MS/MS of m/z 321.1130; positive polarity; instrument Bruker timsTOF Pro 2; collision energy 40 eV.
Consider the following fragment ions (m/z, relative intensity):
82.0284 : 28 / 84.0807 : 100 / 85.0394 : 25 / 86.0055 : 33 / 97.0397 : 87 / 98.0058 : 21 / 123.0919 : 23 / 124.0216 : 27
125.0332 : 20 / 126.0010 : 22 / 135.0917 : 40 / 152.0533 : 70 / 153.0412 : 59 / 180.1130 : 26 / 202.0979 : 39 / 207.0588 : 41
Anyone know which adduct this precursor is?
[M+H]+
Neutral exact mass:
320.1055
Suggest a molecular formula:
C13H16N6O2S
Top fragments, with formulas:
153.0412 C5H5N4O2+; 152.0533 C8H10NS+; 84.0807 C5H10N+
Inferred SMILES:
NC(=O)Cn1cc(C(=O)N2CCCCC2c2nccs2)nn1
